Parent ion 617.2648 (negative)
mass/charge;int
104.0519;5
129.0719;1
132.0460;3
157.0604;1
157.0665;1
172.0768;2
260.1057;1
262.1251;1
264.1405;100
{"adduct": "[2M-H]-", "formula": "C19H19NO3", "smiles": "O=C(NC(C(=O)O)c1ccccc1)C1CCc2ccccc2C1", "instrument": "Bruker timsTOF Pro 2", "collision_energy": "60 eV", "ccs": "251.9"}
